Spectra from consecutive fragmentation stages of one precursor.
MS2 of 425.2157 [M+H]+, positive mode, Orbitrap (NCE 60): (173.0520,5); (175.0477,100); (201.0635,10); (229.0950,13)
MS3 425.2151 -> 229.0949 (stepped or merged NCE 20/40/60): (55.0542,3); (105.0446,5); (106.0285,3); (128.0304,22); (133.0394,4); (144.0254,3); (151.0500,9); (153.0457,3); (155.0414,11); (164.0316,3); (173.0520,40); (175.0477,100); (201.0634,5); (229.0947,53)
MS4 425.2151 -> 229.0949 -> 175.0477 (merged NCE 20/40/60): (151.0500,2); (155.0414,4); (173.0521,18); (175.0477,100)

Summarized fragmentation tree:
C21H28F3N4O2+ -(C10H16N2O2)-> C11H12F3N2+ -(C4H6)-> C7H6F3N2+
- Molecular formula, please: C21H27F3N4O2
- Structure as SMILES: c1(C(F)(F)F)cccc(N2CCC(OCC#CCN3CCN(C(C)=O)CC3)CC2)n1
